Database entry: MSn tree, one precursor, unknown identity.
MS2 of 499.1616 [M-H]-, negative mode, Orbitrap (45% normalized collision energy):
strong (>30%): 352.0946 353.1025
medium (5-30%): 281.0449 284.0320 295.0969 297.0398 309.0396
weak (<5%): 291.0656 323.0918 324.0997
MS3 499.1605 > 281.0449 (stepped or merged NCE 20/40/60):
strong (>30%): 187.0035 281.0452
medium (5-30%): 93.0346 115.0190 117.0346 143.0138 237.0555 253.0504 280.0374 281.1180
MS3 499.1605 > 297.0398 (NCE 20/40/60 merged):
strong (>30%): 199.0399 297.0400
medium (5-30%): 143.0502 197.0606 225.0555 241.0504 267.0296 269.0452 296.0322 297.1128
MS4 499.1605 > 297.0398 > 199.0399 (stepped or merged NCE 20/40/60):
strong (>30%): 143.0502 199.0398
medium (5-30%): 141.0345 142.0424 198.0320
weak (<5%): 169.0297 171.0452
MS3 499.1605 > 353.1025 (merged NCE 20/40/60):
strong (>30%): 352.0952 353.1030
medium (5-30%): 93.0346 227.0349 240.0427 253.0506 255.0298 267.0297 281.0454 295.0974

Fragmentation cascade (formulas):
C26H27O10- -(C10H18O5)-> C16H9O5-
C26H27O10- -(C10H18O4)-> C16H9O6-
C26H27O10- -(C6H10O4)-> C20H17O6-
1. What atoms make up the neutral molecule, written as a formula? C26H28O10
2. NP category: Shikimates and Phenylpropanoids / Flavonoids / Flavonols
3. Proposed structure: CC(C)=CCc1c(O)cc(O)c2c(=O)c(OC3OC(C)C(O)C(O)C3O)c(-c3ccc(O)cc3)oc12
4. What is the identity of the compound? Baohuoside II
